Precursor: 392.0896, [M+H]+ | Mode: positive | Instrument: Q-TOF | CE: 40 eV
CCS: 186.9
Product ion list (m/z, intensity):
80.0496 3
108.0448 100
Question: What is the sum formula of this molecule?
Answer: C15H16F3N3O4S
Question: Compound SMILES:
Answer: Cn1cccc1C(=O)NCCNS(=O)(=O)c1ccc(OC(F)(F)F)cc1
